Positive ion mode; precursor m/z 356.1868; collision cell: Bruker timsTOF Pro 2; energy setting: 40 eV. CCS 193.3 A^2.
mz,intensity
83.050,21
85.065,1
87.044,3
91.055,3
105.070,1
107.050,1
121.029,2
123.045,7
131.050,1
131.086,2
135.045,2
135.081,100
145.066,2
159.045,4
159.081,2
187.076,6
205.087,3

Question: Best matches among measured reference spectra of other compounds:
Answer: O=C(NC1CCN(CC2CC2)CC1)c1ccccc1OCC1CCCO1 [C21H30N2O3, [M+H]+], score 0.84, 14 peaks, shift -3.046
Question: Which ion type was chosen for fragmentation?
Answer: [M+H]+
Question: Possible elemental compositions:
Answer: C21H25NO4 (+3.3 ppm), C22H26FNS (+7.1 ppm), C14H30NO7P (+10.0 ppm); 43 CHNOPSFCl formulas within 10 ppm
Question: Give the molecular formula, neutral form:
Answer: C21H25NO4
Question: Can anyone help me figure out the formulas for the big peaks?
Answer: 135.081 C9H11O+, 123.045 C7H7O2+, 83.050 C5H7O+
Question: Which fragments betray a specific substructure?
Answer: 91.055 = benzyl/tropylium
Question: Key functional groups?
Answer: amide, phenol, benzene ring
Question: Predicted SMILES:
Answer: Cc1cc(CNC(=O)c2ccccc2OCC2CCCO2)cc(C)c1O
